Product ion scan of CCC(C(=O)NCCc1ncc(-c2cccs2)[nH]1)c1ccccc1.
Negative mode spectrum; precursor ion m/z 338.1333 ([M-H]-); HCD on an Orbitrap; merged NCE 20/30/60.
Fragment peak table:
| m/z | rel. int. | ion |
|---|---|---|
| 192.059 | 100 | C9H10N3S- |
| 338.132 | 57 | C19H20N3OS- |
| 163.033 | 31 | C8H7N2S- |
| 162.025 | 10 | C8H6N2S- |
| 41.998 | 3 | CNO- |
| 218.038 | 2 | C10H8N3OS- |
